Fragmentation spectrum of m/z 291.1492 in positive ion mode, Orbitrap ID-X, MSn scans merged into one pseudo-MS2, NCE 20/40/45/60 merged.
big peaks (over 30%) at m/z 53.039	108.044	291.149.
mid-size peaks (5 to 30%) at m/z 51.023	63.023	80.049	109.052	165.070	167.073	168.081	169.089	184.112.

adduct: [M+H]+
formula: C19H18N2O
fragments: 184.112 C13H14N+, 169.089 C12H11N+, 109.052 C6H7NO+, 108.044 C6H6NO+, 80.049 C5H6N+
smiles: Cc1ccc(-c2ccccc2)cc1NCc1ccc(=O)[nH]c1
